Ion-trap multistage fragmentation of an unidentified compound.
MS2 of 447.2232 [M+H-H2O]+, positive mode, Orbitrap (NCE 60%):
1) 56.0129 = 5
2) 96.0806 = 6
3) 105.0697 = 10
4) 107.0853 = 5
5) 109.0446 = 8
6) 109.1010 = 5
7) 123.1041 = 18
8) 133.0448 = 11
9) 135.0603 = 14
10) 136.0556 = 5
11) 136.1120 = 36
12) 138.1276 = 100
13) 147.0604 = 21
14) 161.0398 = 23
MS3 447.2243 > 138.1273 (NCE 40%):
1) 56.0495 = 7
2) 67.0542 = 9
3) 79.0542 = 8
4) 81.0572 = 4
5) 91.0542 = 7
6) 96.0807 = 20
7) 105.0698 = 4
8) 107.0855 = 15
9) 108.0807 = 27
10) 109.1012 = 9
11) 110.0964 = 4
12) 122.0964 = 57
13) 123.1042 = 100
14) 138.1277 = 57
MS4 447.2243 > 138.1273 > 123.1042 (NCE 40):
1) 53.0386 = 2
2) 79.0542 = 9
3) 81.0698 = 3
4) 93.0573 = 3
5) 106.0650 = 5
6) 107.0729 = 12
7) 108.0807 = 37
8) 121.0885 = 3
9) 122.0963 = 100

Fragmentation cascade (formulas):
C28H29F2N2O+ -(C19H13F2NO)-> C9H16N+ -(CH3)-> C8H13N+
formula: C28H30F2N2O2
smiles: CC1(C)C=C(CN2CC(=Cc3ccc(F)cc3)C(=O)C(=Cc3ccc(F)cc3)C2)C(C)(C)N1O
